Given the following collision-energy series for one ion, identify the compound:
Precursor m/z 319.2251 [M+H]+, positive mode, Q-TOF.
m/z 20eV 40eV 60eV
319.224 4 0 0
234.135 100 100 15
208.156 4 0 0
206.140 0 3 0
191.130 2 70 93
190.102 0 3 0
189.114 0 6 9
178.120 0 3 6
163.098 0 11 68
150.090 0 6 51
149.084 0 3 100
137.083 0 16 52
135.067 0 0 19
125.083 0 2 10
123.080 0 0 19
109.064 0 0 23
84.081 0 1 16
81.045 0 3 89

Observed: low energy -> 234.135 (C11H16N5O+) base peak; high energy -> 149.084 (C7H9N4+) base peak.
fragments: 234.135 C11H16N5O+, 191.130 C10H15N4+, 163.098 C8H11N4+, 150.090 C9H12NO+, 149.084 C7H9N4+, 137.083 C6H9N4+, 135.067 C6H7N4+, 125.083 C5H9N4+
formula: C16H26N6O
smiles: CNc1cc(N2CCCC2CNC(=O)NCC=C(C)C)ncn1
